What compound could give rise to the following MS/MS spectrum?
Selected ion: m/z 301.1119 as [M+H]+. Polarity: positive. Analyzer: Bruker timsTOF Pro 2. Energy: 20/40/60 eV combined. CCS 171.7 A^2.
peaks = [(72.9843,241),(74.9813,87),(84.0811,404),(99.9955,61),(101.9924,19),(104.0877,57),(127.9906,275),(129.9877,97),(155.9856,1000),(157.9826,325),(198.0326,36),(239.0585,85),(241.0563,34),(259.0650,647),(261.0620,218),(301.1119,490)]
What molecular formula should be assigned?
C14H18ClFN2O2
What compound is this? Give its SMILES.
CC(C)Oc1ncc(C(=O)N2CCCC(F)C2)cc1Cl
Common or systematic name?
3-chloro-5-(3-fluoropiperidine-1-carbonyl)-2-(propan-2-yloxy)pyridine
